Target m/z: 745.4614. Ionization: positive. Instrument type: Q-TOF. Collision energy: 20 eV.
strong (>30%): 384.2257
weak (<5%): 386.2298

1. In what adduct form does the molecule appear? [2M+Na]+
2. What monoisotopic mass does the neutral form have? 361.2365
3. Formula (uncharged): C20H31N3O3
